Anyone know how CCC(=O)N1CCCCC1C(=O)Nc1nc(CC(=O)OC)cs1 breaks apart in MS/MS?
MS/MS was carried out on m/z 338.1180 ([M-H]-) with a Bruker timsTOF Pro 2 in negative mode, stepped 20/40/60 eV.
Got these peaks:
113.977 / 3%
138.995 / 2%
152.083 / 32%
169.044 / 7% C7H9N2OS-
171.024 / 7% C6H7N2O2S-
176.083 / 2%
188.084 / 3%
208.107 / 3%
216.078 / 13%
222.070 / 4% C10H12N3OS-
250.066 / 43% C11H12N3O2S-
282.092 / 46% C12H16N3O3S-
338.118 / 100% C15H20N3O4S-
